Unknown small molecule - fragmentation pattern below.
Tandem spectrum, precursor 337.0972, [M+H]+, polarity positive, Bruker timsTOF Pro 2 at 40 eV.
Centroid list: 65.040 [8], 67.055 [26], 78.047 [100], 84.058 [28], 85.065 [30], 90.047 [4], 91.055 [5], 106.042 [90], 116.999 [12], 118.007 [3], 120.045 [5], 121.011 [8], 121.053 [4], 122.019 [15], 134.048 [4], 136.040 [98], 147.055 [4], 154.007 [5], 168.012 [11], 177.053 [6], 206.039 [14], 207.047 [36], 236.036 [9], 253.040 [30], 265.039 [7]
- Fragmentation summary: 253.040 C9H9N4O3S+; 136.040 C7H6NO2+; 85.065 C5H9O+; 78.047 C6H6+; 67.055 C5H7+
- Interpret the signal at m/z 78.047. C6H6+
- So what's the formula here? C14H16N4O4S
- Translate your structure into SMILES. O=c1[nH]nc(SCc2ccc([N+](=O)[O-])cc2)n1CC1CCCO1
